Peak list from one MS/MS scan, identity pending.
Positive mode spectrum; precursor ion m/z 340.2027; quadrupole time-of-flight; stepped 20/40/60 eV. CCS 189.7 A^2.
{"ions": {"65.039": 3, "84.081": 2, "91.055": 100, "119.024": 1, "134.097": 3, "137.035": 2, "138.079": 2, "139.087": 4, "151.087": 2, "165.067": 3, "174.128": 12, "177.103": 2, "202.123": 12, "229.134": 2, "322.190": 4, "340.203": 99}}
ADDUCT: [M+H]+
FORMULA: C20H25N3O2
SMILES: CCn1cc(NC(=O)C2CCCN(Cc3ccccc3)C2)ccc1=O
